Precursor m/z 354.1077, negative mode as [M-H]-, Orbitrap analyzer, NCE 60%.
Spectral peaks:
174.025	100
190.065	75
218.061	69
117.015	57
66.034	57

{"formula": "C19H18FN3OS", "precursor_ion": "C19H17FN3OS-", "fragments": "174.025 C9H6N2S-", "smiles": "CCN1CCc2nc3sc(C(=O)c4ccc(F)cc4)c(N)c3cc2C1"}
